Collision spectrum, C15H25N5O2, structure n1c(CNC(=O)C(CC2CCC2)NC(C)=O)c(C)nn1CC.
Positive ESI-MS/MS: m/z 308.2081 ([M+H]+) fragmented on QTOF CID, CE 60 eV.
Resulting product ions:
strong (>30%): 96.0563 [C4H6N3+] 98.0971 [C6H12N+] 124.0881 [C6H10N3+]
medium (5-30%): 79.0548 [C6H7+] 81.0706 [C6H9+]
